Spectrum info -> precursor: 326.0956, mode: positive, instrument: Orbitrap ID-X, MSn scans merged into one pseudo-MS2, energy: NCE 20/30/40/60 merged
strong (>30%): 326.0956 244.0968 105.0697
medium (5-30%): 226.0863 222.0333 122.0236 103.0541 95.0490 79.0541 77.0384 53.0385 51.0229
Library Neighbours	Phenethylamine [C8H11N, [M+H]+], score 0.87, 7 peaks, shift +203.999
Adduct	[M+H]+
Neutral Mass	325.0885
Formula	C17H15N3O2S
Precursor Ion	C17H16N3O2S+
Fragments	226.0863 C14H12NO2+; 222.0333 C9H8N3O2S+; 122.0236 C6H4NO2+; 105.0697 C8H9+; 103.0541 C8H7+; 79.0541 C6H7+; 77.0384 C6H5+
Diagnostic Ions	77.0384 = phenyl
Groups	amide, benzene ring, pyridine, thiazole
Smiles	Cc1ccc(Cn2cccc(C(=O)Nc3nccs3)c2=O)cc1
